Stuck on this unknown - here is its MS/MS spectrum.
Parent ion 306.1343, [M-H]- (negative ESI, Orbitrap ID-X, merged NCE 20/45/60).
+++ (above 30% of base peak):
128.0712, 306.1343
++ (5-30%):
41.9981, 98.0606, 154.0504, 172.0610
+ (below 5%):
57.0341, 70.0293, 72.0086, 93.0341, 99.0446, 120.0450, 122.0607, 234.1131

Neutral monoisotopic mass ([M-H]-): 306.1343 + 1.0073 = 307.1416 Da
Searched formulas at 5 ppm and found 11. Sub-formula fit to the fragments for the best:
C14H23F2NO2S -0.6 ppm, 100%
C16H21NO5 -1.3 ppm, 100%
C10H22N5O4P +2.1 ppm, 100%
C9H18FN7O4 +3.7 ppm, 100%
Coverage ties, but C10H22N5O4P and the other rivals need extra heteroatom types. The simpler C16H21NO5 is right (-1.3 ppm; RDBE 7).
Main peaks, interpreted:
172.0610 C7H10NO4-, loss of C9H10O
154.0504 C7H8NO3-, loss of C9H12O2
128.0712 C6H10NO2-, loss of C10H10O3
98.0606 C5H8NO-, loss of C11H12O4
57.0341 C3H5O-, loss of C13H15NO4
41.9981 CNO-, loss of C15H20O4; cyanate
These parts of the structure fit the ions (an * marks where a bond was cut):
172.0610 *NC(=O)C1CC(C)C(C(=O)O)O1
154.0504 *NC(=O)C1CC(C)C(C(*)=O)O1
128.0712 *NC(=O)C1CC(C)C(*)O1
The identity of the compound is C1(C(=O)O)OC(C(=O)NCc2ccccc2OCC)CC1C, formula C16H21NO5.
